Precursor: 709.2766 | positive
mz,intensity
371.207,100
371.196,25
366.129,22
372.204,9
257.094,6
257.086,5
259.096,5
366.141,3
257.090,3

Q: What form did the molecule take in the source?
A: [2M+Na]+
Q: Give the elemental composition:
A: C17H18FN5O2
Q: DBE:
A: 11
Q: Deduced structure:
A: CN1C(=O)CC(CNc2nc3cc(F)ccc3o2)C1c1nccn1C
Q: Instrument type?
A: Bruker timsTOF Pro 2
Q: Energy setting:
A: 60 eV
Q: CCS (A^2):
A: 264.6
